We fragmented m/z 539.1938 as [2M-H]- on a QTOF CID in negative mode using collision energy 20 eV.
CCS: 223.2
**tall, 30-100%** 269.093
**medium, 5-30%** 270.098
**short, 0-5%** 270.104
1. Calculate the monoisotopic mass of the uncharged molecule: 270.1004
2. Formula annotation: C15H14N2O3
3. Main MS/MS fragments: 269.093 C15H13N2O3-
